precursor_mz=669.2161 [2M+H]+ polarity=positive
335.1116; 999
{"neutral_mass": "334.1041", "formula": "C16H13F3N4O", "precursor_ion": "C32H27F6N8O2+", "fragments": "335.1116 C16H14F3N4O+", "instrument": "Bruker timsTOF Pro 2", "collision_energy": "40 eV", "ccs": "283.7"}
